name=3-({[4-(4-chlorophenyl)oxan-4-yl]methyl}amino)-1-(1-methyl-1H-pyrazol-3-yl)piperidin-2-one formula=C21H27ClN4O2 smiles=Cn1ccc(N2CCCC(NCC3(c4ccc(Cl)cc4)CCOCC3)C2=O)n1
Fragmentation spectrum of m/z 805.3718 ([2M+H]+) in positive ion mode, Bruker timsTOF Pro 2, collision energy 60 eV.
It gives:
strong (>30%): 403.190 [C21H28ClN4O2+] 150.103 [C8H12N3+]
medium (5-30%): 278.132 [C16H21ClNO+] 195.124 [C9H15N4O+] 191.129 [C10H15N4+] 178.098 [C9H12N3O+] 177.114 [C9H13N4+]
Ion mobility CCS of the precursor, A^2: 277.3
